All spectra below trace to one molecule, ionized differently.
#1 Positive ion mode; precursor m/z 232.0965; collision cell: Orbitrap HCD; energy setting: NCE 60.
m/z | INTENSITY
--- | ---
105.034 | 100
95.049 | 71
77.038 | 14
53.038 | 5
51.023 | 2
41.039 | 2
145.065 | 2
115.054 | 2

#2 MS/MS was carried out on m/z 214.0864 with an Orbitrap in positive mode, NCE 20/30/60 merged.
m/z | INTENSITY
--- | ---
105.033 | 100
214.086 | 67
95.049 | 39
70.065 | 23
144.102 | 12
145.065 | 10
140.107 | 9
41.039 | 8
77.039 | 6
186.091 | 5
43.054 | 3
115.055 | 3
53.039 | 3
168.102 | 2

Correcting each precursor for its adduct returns 231.0892 from 232.0965 as [M+H]+; 231.0897 from 214.0864 as [M+H-H2O]+.
1. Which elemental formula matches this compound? C13H13NO3
2. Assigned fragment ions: from the [M+H-H2O]+ precursor, 145.065 C10H9O+; 105.033 C7H5O+; 95.049 C6H7O+; 70.065 C4H8N+; 41.039 C3H5+
3. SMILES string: O=C(c1ccccc1)N1CC2CC1(C(=O)O)C2
4. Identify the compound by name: 2-benzoyl-2-azabicyclo[2.1.1]hexane-1-carboxylic acid
